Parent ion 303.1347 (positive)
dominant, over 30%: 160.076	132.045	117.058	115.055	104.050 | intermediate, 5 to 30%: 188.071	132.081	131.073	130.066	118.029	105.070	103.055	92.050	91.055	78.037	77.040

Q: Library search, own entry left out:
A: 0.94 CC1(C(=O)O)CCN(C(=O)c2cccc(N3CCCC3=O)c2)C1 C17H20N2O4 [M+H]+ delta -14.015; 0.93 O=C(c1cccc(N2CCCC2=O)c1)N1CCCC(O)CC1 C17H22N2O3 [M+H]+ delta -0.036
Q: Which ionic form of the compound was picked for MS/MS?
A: [M+H]+
Q: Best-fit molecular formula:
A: C16H18N2O4
Q: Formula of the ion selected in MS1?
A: C16H19N2O4+
Q: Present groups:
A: carboxylic acid, amide, lactam, benzene ring, pyrrolidine
Q: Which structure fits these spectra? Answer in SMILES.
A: O=C(O)C1CCN(C(=O)c2cccc(N3CCCC3=O)c2)C1
Q: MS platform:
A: Bruker timsTOF Pro 2
Q: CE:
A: 60 eV
Q: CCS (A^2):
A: 171.9
